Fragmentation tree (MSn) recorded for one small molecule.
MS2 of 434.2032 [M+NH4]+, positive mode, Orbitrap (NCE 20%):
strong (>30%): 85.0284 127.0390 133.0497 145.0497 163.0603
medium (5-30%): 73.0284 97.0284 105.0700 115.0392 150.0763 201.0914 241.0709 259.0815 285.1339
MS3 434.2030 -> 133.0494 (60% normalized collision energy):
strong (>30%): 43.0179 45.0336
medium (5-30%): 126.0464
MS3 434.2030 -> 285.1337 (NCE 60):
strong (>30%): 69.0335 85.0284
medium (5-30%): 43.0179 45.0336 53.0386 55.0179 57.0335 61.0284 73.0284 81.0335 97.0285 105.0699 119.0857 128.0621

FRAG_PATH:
C19H32NO10+ -(C14H23NO6)-> C5H9O4+
C19H32NO10+ -(C5H11NO4)-> C14H21O6+
- Molecular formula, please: C19H28O10
- Compound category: Organic oxygen compounds > Organooxygen compounds > Carbohydrates and carbohydrate conjugates
- Biosynthetic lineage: Shikimates and Phenylpropanoids; Phenylethanoids (C6-C2); Phenylethanoids
- Report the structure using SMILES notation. OC1COC(OCC2OC(OCCc3ccccc3)C(O)C(O)C2O)C(O)C1O
- Putative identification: 2-Phenylethyl beta-primeveroside
- It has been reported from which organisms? Rhodiola sacra, Rhodiola chrysanthemifolia, Helichrysum arenarium and others
